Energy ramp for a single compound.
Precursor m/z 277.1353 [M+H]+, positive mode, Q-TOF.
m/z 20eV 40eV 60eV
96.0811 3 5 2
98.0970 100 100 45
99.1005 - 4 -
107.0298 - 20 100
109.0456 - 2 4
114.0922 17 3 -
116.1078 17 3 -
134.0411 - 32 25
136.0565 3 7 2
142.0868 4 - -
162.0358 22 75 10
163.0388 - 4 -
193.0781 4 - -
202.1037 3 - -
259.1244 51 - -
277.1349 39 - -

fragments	259.1244 C15H16FN2O+, 162.0358 C9H5FNO+, 134.0411 C8H5FN+, 116.1078 C6H14NO+, 114.0922 C6H12NO+, 98.0970 C6H12N+
formula	C15H17FN2O2
smiles	CN(C(=O)c1cc2c(F)cccc2[nH]1)C1CCCC1O
